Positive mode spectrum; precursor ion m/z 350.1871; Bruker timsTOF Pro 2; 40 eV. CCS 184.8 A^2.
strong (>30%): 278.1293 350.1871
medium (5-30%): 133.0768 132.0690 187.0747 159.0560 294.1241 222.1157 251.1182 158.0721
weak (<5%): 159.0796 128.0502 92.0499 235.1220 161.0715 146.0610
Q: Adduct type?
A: [M+H]+
Q: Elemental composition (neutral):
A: C21H23N3O2
Q: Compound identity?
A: 5,5-dimethyl-4-{6-methylimidazo[1,2-a]pyridine-3-carbonyl}-2-phenylmorpholine
Q: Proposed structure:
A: Cc1ccc2ncc(C(=O)N3CC(c4ccccc4)OCC3(C)C)n2c1
